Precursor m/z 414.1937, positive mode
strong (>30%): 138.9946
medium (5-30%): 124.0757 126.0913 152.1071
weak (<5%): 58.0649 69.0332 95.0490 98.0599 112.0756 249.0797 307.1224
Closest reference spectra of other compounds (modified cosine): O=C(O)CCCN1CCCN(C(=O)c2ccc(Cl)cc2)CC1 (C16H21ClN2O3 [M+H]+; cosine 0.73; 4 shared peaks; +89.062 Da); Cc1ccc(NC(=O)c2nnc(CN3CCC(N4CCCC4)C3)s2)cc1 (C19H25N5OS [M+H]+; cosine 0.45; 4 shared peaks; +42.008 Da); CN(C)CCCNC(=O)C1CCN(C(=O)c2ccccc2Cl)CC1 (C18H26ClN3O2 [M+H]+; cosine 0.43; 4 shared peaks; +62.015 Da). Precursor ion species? [M+H]+. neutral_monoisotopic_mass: 413.1870. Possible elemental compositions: C12H26F2N9O3P (0.0 ppm), C17H29F2NO8 (+0.7 ppm), C18H33F2NO3S2 (-1.4 ppm), C23H28ClN3O2 (-1.4 ppm); 46 CHNOPSFCl formulas within 5 ppm. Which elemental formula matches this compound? C23H28ClN3O2. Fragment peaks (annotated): 152.1071 C9H14NO+, 138.9946 C7H4ClO+, 124.0757 C7H10NO+. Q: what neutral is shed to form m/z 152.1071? C14H15ClN2O. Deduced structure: CN(CCCNC(=O)C1CCCN(C(=O)c2cccc(Cl)c2)C1)c1ccccc1. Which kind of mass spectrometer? Orbitrap ID-X. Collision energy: 60% (normalized).
